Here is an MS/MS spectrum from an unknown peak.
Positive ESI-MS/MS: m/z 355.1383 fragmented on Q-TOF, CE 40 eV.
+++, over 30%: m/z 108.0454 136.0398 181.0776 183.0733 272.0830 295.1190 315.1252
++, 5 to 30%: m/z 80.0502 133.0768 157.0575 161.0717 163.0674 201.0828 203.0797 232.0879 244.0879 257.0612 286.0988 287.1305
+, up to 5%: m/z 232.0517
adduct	[M+H]+
formula	C16H17F3N4O2
smiles	Cn1ccc(C(=O)N2CCCC(c3ncc(C(F)(F)F)[nH]3)C2)cc1=O
name	1-methyl-4-{3-[5-(trifluoromethyl)-1H-imidazol-2-yl]piperidine-1-carbonyl}-1,2-dihydropyridin-2-one
